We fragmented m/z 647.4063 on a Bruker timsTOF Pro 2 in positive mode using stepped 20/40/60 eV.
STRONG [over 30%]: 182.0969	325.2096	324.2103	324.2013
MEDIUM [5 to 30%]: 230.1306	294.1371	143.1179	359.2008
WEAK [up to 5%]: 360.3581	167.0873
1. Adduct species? [2M+H]+
2. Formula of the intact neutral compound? C20H25N3O
3. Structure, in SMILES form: CC(NCC(=O)NC1CCCC1)c1ccc(-c2cccnc2)cc1
